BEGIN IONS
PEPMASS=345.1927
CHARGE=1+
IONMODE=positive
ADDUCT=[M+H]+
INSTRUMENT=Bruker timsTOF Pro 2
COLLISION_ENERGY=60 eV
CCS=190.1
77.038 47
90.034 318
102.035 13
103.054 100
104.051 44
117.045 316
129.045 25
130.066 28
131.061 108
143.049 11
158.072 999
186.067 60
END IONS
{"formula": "C18H24N4O3", "smiles": "Cc1nc(-c2cccc(C(=O)OCC(=O)N(C(C)C)C(C)C)c2)n[nH]1"}
